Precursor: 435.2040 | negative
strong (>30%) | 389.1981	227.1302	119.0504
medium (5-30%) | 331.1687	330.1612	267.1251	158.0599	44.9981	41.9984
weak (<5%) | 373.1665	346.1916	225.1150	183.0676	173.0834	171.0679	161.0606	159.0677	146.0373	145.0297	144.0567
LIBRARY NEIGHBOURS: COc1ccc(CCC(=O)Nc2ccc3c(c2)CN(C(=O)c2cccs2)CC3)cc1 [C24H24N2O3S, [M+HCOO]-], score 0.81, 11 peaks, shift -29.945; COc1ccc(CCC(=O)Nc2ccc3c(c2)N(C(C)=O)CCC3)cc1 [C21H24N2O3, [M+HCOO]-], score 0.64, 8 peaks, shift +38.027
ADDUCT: [M+HCOO]-
CANDIDATE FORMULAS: C23H26N4O2 (+0.6 ppm), C11H30N6O9 (-4.2 ppm), C13H33ClFN6O2P (-4.4 ppm); 40 CHNOPSFCl formulas within 5 ppm
FORMULA: C23H26N4O2
FRAGMENTS: 389.1981 C23H25N4O2-; 330.1612 C21H20N3O-; 267.1251 C15H15N4O-; 227.1302 C13H15N4-; 159.0677 C8H7N4-; 158.0599 C8H6N4-; 119.0504 C8H7O-; 41.9984 CNO-
SMILES: COc1ccc(CCC(=O)Nc2ccc3ncnc(N4CCCCC4)c3c2)cc1
NAME: 3-(4-METHOXYPHENYL)-N-[4-(PIPERIDIN-1-YL)QUINAZOLIN-6-YL]PROPANAMIDE
INSTRUMENT: Orbitrap ID-X
COLLISION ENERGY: NCE 60
